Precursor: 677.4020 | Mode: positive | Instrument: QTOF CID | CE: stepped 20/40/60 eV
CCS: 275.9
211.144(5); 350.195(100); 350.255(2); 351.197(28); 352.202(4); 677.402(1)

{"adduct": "[2M+Na]+", "formula": "C18H25N5O", "fragments": "350.195 C18H25N5NaO+"}
